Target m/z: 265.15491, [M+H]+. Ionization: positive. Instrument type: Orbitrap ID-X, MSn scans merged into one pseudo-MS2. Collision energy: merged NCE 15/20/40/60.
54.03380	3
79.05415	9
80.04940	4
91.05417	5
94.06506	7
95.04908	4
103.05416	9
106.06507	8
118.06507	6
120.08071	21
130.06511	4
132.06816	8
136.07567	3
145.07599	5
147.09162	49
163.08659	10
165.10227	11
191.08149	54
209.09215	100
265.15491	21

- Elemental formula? C14H20N2O3
- What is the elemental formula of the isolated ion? C14H21N2O3+
- Annotated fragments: 209.09215 C10H13N2O3+; 191.08149 C10H11N2O2+; 147.09162 C9H11N2+
- What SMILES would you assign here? CC(C)(C)OC(=O)N1CCc2nc(CO)ccc2C1
